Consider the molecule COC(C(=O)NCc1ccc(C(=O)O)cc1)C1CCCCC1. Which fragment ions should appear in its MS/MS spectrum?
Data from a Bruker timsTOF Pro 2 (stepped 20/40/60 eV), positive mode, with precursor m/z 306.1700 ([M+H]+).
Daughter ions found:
67.054  8 <C5H7+>; 77.039  16 <C6H5+>; 79.054  5 <C6H7+>; 81.070  3 <C6H9+>; 91.054  2 <C7H7+>; 93.070  4 <C7H9+>; 95.086  100 <C7H11+>; 97.101  10 <C7H13+>; 107.050  82 <C7H7O+>; 127.112  41 <C8H15O+>; 135.045  92 <C8H7O2+>; 152.071  4 <C8H10NO2+>; 178.050  3 <C9H8NO3+>; 274.144  35 <C16H20NO3+>; 306.171  12 <C17H24NO4+>
CCS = 176.7
